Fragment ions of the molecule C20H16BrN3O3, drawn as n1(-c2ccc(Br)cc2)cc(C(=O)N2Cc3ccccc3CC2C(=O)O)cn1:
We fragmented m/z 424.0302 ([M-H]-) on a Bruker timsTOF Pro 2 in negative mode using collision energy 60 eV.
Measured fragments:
strong (>30%): 78.919 [Br-]
medium (5-30%): 246.951 [C10H4BrN2O-] 220.974 [C9H6BrN2-] 193.960 218.956 [C9H4BrN2-]
weak (<5%): 169.960 209.071 [C13H9N2O-] 221.954
Ion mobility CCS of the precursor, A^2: 196.4
